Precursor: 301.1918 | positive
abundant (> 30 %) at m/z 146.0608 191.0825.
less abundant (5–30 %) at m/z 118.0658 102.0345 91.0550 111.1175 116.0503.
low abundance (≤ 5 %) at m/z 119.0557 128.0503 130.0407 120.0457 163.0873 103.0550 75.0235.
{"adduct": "[M+H]+", "candidate_formulas": "C9H26FN6O2P (+2.1 ppm), C18H24N2O2 (+2.5 ppm), C11H21FN8O (+7.6 ppm), C15H28N2O2S (-8.7 ppm); 17 CHNOPSFCl formulas within 10 ppm", "formula": "C18H24N2O2", "groups": "amide; nitrile; benzene ring", "smiles": "CC1CCC(C)(NC(=O)C(C)Oc2cccc(C#N)c2)CC1", "instrument": "Bruker timsTOF Pro 2", "collision_energy": "20/40/60 eV combined", "ccs": "176.8"}
